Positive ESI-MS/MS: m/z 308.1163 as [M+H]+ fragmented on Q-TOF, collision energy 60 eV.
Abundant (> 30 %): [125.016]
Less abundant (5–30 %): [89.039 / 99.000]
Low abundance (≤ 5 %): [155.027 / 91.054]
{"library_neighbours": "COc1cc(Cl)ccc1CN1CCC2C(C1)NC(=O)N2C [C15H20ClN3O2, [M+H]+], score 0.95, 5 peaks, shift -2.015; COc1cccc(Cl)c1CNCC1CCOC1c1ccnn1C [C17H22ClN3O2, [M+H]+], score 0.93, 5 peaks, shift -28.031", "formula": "C15H18ClN3O2", "groups": "methoxy, tertiary amine, benzene ring, pyrrolidine, aryl chloride", "smiles": "COc1cc(Cl)ccc1CN1CCC(c2nc(C)no2)C1"}
